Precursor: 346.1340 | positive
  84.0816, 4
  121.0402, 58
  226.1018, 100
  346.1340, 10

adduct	[M+H]+
formula	C16H19N5O2S
fragments	226.1018 C10H16N3OS+, 121.0402 C6H5N2O+, 84.0816 C5H10N+
rdbe	10
smiles	Cc1ncsc1C(=O)NC1CCN(C(=O)Nc2ccncc2)CC1
name	4-(4-methyl-1,3-thiazole-5-amido)-N-(pyridin-4-yl)piperidine-1-carboxamide
instrument	Bruker timsTOF Pro 2
collision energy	20 eV
ccs	187.2
